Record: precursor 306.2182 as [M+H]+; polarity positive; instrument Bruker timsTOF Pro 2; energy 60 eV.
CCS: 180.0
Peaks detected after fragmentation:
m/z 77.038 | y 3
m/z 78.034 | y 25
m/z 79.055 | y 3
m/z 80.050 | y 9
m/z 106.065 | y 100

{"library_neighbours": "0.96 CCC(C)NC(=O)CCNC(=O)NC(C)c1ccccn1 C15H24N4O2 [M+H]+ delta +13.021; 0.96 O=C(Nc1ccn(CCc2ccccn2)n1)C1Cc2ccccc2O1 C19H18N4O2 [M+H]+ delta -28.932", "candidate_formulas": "C14H28FN3O3 (-1.8 ppm), C17H27N3O2 (+2.0 ppm), C10H24FN9O (+7.0 ppm); 10 CHNOPSFCl formulas within 10 ppm", "formula": "C17H27N3O2", "fragments": "106.065 C7H8N+, 80.050 C5H6N+, 79.055 C6H7+, 78.034 C5H4N+", "smiles": "c1cccnc1C(C)N(C)C(=O)NC1CC(OCC)C1(C)C", "name": "3-(3-ethoxy-2,2-dimethylcyclobutyl)-1-methyl-1-[1-(pyridin-2-yl)ethyl]urea"}
